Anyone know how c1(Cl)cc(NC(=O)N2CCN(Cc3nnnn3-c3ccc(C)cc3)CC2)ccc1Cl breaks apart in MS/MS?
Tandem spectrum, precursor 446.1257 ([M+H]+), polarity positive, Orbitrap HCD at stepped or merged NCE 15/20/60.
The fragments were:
99.0914; 100 C5H11N2+ / 286.0509; 97 C12H14Cl2N3O+ / 259.1664; 67 C13H19N6+ / 70.0647; 34 C4H8N+ / 56.0492; 25 C3H6N+ / 97.0756; 8 C5H9N2+ / 84.0678; 6 C4H8N2+ / 44.0493; 5 C2H6N+
